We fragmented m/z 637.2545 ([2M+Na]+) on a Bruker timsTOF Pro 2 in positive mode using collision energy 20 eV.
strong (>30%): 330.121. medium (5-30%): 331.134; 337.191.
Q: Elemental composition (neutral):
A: C18H17N3O2
Q: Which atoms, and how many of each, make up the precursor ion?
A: C36H34N6NaO4+
Q: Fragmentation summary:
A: 330.121 C18H17N3NaO2+
